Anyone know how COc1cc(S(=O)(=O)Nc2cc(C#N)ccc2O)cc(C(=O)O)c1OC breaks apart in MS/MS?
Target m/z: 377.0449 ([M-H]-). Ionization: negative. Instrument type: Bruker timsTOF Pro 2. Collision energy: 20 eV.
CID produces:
171.012: 3 <C7H7O3S->
201.023: 100 <C8H9O4S->
245.012: 34 <C9H9O6S->
333.055: 18 <C15H13N2O5S->
377.046: 35 <C16H13N2O7S->
